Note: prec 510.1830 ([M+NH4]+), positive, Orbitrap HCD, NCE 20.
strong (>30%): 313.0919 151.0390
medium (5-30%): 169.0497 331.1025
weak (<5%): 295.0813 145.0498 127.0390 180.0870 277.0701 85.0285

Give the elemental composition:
C20H28O14
State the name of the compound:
6-O-Vanilloylsucrose
Tentative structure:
COc1cc(C(=O)OCC2OC(OC3(CO)OC(CO)C(O)C3O)C(O)C(O)C2O)ccc1O
